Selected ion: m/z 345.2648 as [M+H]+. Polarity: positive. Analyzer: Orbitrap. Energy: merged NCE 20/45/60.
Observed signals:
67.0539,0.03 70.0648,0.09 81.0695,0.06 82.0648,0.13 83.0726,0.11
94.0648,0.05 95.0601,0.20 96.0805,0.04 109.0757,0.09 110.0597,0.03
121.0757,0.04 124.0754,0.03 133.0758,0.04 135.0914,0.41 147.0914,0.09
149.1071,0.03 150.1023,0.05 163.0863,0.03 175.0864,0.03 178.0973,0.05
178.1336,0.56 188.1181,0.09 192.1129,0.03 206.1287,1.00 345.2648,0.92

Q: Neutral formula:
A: C20H32N4O
Q: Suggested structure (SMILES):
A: CN1CCC(C(=O)NCC2CCC3(CC2)CC3)C(c2ccnn2C)C1
